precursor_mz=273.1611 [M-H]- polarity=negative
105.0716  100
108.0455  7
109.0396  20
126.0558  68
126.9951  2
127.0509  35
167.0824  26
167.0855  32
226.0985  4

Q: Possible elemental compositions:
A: C16H22N2O2 (+0.9 ppm), C13H23FN2O3 (-3.3 ppm), C11H23ClN6 (+4.0 ppm); 9 CHNOPSFCl formulas within 10 ppm
Q: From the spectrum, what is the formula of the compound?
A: C16H22N2O2
Q: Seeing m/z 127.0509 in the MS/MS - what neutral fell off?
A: C11H14
Q: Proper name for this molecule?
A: N-[2-methyl-1-(2-methylphenyl)propan-2-yl]-5-oxopyrrolidine-2-carboxamide
Q: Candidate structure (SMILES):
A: c1(C)ccccc1CC(C)(C)NC(=O)C1CCC(=O)N1
Q: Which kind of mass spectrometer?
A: Bruker timsTOF Pro 2
Q: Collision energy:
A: 40 eV
Q: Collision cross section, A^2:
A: 167.9
